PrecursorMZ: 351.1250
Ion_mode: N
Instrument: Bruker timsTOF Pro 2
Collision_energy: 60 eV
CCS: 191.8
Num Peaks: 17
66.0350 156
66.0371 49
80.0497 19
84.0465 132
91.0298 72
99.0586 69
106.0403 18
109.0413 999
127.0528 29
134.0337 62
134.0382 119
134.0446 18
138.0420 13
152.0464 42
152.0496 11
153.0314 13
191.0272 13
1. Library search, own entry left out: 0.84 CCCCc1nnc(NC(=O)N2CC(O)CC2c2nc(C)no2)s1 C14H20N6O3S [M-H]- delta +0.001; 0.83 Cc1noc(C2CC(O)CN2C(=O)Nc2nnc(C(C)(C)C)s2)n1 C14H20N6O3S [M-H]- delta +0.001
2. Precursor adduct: [M-H]-
3. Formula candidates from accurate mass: C14H20N6O3S (+1.5 ppm), C13H25ClN4O3S (-3.7 ppm), C10H20N6O8 (-5.6 ppm); 83 CHNOPSFCl formulas within 10 ppm
4. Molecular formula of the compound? C14H20N6O3S
5. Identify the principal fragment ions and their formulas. 152.0464 C6H6N3O2-, 109.0413 C5H5N2O-, 91.0298 C5H3N2-, 84.0465 C4H6NO-, 66.0350 C4H4N-
6. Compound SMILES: Cc1noc(C2CC(O)CN2C(=O)Nc2nnc(CC(C)C)s2)n1
